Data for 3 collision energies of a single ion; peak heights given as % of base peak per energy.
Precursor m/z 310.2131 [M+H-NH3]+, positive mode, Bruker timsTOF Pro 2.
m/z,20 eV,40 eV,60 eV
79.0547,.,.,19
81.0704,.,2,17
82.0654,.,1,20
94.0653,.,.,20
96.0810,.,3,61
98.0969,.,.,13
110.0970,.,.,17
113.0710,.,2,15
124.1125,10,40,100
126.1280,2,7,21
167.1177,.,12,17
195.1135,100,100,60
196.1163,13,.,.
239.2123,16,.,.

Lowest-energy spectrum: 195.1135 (C10H15N2O2+) on top. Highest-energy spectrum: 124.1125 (C8H14N+) on top.
Q: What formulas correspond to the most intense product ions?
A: 239.2123 C14H27N2O+; 195.1135 C10H15N2O2+; 167.1177 C9H15N2O+; 126.1280 C8H16N+; 124.1125 C8H14N+; 113.0710 C5H9N2O+; 110.0970 C7H12N+; 98.0969 C6H12N+
Q: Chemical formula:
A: C16H30N4O3
Q: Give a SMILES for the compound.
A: CC1CN(CC2CCN(C(C)C(=O)NC(N)=O)CC2)CC(C)O1
Q: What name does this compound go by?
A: (2-{4-[(2,6-dimethylmorpholin-4-yl)methyl]piperidin-1-yl}propanoyl)urea
